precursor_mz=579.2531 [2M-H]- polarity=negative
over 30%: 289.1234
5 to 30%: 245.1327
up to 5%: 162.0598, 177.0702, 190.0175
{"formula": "C12H22N2O4S", "precursor_ion": "C24H43N4O8S2-", "fragments": "245.1327 C11H21N2O2S-", "groups": "carboxylic acid; sulfonamide; piperidine", "smiles": "O=C(O)C1CCN(S(=O)(=O)N2CCCCCC2)CC1", "name": "1-(azepane-1-sulfonyl)piperidine-4-carboxylic acid", "instrument": "Bruker timsTOF Pro 2", "collision_energy": "stepped 20/40/60 eV", "ccs": "227.9"}
